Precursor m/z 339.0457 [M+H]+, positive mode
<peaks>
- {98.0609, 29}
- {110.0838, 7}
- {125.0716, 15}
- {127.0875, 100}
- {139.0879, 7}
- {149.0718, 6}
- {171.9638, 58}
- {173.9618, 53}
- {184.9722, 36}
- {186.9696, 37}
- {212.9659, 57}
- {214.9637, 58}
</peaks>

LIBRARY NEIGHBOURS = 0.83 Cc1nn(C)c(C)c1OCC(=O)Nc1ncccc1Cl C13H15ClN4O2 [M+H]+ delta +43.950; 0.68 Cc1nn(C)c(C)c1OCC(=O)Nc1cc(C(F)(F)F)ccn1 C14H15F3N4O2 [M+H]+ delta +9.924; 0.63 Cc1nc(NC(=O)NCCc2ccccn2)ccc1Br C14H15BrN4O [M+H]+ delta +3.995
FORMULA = C13H15BrN4O2
SMILES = Cc1nn(C)c(C)c1OCC(=O)Nc1ncccc1Br
INSTRUMENT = Bruker timsTOF Pro 2
COLLISION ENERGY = 40 eV
CCS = 170.6
